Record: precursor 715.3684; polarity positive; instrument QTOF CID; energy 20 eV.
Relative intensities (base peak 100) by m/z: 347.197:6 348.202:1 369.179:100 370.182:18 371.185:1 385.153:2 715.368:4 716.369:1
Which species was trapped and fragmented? [2M+Na]+. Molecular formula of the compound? C19H26N2O4. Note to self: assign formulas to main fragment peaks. 369.179 C19H26N2NaO4+.
